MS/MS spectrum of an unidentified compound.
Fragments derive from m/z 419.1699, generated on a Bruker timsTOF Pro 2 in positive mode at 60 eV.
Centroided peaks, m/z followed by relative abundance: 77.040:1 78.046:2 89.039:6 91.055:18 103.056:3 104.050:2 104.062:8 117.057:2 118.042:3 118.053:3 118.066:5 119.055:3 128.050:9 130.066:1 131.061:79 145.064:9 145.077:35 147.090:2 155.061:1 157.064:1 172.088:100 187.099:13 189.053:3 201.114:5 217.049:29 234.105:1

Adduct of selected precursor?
[M+H]+
Exact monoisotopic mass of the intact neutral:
418.1617
What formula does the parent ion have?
C21H22F3N4O2+
What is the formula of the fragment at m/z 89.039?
C7H5+
Seeing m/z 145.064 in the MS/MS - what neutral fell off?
C11H13F3N4O
Suggest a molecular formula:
C21H21F3N4O2
Which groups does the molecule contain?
amide; benzene ring; trifluoromethyl
Proposed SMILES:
CC(c1ccc(-n2cncn2)cc1)N(C)C(=O)c1ccc(COCC(F)(F)F)cc1
